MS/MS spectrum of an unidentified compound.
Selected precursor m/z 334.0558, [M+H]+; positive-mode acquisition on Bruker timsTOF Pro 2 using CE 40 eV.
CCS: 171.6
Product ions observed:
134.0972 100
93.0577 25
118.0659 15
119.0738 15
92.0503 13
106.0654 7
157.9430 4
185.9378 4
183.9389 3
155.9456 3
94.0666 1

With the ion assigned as [M+H]+, the free molecule has mass 334.0558 - 1.0073 = 333.0485.
Elemental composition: C15H16BrN3O, +2.6 ppm, RDBE 9.
Can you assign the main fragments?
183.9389 C6H3BrNO+, loss of C9H14N2
134.0972 C9H12N+, loss of C6H5BrN2O
119.0738 C8H9N+, loss of C7H8BrN2O
118.0659 C8H8N+, loss of C7H9BrN2O
93.0577 C6H7N+, loss of C9H10BrN2O
92.0503 C6H6N+, loss of C9H11BrN2O
Here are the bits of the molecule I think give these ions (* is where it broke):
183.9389 *C(=O)c1cncc(Br)c1
134.0972 *C(c1ccccn1)C(C)C
93.0577 *C(*)c1ccccn1
92.0503 *C(*)c1ccccn1
Match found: C15H16BrN3O / CC(C)C(NC(=O)c1cncc(Br)c1)c1ccccn1
